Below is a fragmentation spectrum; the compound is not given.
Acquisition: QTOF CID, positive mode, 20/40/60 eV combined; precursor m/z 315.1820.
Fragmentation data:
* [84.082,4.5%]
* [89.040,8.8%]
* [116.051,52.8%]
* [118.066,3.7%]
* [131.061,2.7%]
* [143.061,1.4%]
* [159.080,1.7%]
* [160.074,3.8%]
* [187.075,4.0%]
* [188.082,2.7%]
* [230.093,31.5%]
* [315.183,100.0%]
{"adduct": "[M+H]+", "neutral_mass": "314.1743", "precursor_ion": "C17H23N4O2+", "fragments": "230.093 C12H12N3O2+, 118.066 C8H8N+, 116.051 C8H6N+, 89.040 C7H5+, 84.082 C5H10N+", "neutral_losses": "C5H11N (piperidine) to 230.093", "diagnostic_ions": "84.082 = tetrahydropyridinium (piperidine type)", "formula": "C17H22N4O2", "rdbe": "9", "groups": "amide, tertiary amine, benzene ring, piperidine", "smiles": "CC(=O)NCc1nc(-c2cccc(CN3CCCCC3)c2)no1"}
